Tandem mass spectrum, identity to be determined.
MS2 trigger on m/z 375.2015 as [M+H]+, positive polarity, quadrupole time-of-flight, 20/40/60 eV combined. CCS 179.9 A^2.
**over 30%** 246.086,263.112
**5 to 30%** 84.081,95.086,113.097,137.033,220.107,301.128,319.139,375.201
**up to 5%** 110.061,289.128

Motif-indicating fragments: 84.081 = tetrahydropyridinium (piperidine type)
Top-ranked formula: C17H25F3N4O2
Rings/DBs: 6
Candidate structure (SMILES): CC1(C)CC(NC(=O)N2CCC(n3ccc(C(F)(F)F)n3)CC2)CCO1
